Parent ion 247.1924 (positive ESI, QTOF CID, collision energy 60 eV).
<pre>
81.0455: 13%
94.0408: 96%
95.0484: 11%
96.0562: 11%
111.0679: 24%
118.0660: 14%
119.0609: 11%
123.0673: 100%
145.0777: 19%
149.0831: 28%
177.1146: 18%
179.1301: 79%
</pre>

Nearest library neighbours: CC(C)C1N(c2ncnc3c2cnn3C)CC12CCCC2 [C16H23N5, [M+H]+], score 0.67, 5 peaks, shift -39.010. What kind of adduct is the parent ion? [M+H]+. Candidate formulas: C11H23FN4O (-1.9 ppm), C14H22N4 (+2.7 ppm), C13H27ClN2 (-4.7 ppm), C13H26O4 (+8.2 ppm). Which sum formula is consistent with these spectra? C14H22N4. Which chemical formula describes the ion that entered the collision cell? C14H23N4+. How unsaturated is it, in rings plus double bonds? 6. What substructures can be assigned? piperidine; pyrimidine. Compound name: N-cyclopentyl-4-(piperidin-1-yl)pyrimidin-2-amine. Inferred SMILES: c1cc(N2CCCCC2)nc(NC2CCCC2)n1.
